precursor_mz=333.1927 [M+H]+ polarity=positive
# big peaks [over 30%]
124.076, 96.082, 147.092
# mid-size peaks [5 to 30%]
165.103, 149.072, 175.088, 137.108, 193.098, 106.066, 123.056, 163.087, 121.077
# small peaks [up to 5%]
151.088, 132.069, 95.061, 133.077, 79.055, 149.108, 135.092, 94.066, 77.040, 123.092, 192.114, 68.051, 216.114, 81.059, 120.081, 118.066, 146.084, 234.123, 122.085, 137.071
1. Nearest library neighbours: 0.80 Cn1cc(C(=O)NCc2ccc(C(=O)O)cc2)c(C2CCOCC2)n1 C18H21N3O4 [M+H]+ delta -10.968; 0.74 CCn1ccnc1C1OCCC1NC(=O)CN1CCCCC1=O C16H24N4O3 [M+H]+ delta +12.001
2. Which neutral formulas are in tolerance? C17H24N4O3 (+1.8 ppm), C11H26F2N4O5 (-5.1 ppm), C12H22F2N8O (-9.2 ppm); 26 CHNOPSFCl formulas within 10 ppm
3. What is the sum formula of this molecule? C17H24N4O3
4. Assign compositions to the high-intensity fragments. 193.098 C10H13N2O2+, 175.088 C10H11N2O+, 165.103 C9H13N2O+, 149.072 C8H9N2O+, 147.092 C9H11N2+, 137.108 C8H13N2+, 124.076 C7H10NO+, 96.082 C6H10N+
5. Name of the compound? N-(1-cyclopropyl-5-oxopyrrolidin-3-yl)-1-methyl-3-(oxan-4-yl)-1H-pyrazole-4-carboxamide
6. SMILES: n1(C)cc(C(=O)NC2CC(=O)N(C3CC3)C2)c(C2CCOCC2)n1
7. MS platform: Bruker timsTOF Pro 2
8. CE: 40 eV
9. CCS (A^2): 179.4
